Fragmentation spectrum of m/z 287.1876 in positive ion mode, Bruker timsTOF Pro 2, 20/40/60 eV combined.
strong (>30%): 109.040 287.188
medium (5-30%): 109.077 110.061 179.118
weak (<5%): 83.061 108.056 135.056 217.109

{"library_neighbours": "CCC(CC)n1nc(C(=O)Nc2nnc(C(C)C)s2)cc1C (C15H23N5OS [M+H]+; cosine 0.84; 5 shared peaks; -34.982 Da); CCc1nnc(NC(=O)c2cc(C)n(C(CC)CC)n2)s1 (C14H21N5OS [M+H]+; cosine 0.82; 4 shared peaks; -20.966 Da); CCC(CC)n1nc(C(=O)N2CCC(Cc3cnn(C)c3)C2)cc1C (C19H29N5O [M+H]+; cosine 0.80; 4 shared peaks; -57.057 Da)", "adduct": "[M+H]+", "candidate_formulas": "C8H24ClFN8 (+2.4 ppm), C14H27N2O2P (-2.4 ppm), C15H27ClN2O (-3.0 ppm), C16H22N4O (+3.4 ppm); 11 CHNOPSFCl formulas within 10 ppm", "formula": "C16H22N4O", "fragments": "179.118 C10H15N2O+, 135.056 C7H7N2O+, 109.077 C6H9N2+, 109.040 C5H5N2O+", "smiles": "CCC(CC)n1nc(C(=O)Nc2ccnc(C)c2)cc1C"}
